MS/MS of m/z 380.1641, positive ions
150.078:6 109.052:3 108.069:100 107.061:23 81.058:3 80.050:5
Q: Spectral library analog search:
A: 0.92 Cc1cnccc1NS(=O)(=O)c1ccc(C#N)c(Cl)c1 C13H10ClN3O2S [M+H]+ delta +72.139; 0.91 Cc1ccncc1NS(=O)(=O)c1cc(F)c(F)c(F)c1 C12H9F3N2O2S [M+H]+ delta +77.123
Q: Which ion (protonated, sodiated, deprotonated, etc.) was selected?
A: [M+NH4]+
Q: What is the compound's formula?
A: C18H22N2O4S
Q: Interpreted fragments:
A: 108.069 C6H8N2+, 107.061 C6H7N2+
Q: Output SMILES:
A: O=S(=O)(Nc1ccc(NC(C)=O)cc1)c1cc(C(C)C)ccc1OC
Q: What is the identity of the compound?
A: N-{4-[2-methoxy-5-(propan-2-yl)benzenesulfonamido]phenyl}acetamide
Q: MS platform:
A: Bruker timsTOF Pro 2
Q: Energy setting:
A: 60 eV
Q: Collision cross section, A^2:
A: 194.9
